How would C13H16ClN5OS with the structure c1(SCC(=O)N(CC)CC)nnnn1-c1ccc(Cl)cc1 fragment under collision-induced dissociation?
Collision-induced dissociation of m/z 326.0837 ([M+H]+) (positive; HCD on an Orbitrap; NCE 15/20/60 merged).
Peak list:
146.0634=100 "C6H12NOS+" / 104.0525=31 "C4H10NS+" / 76.0211=21 / 72.0439=19 "C3H6NO+" / 100.0753=13 "C5H10NO+" / 72.0804=7 "C4H10N+" / 44.0129=4 / 326.0840=3 "C13H17ClN5OS+" / 44.0493=2 "C2H6N+"
